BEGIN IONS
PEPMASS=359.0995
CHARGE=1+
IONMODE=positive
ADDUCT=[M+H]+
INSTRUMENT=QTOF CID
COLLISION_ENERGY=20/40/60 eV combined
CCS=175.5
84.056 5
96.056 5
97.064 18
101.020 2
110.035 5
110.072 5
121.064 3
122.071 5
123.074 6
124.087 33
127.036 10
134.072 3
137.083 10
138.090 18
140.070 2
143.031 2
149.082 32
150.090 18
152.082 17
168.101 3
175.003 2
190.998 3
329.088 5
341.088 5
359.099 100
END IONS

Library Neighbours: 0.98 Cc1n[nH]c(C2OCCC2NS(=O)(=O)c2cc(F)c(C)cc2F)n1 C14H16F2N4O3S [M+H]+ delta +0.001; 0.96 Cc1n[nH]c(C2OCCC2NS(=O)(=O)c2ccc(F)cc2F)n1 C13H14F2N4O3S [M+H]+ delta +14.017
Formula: C14H16F2N4O3S
Fragments: 152.082 C7H10N3O+, 149.082 C7H9N4+, 124.087 C6H10N3+
Smiles: Cc1n[nH]c(C2OCCC2NS(=O)(=O)c2ccc(C)c(F)c2F)n1
Name: 2,3-difluoro-4-methyl-N-[(2R,3S)-2-(3-methyl-1H-1,2,4-triazol-5-yl)oxolan-3-yl]benzene-1-sulfonamide
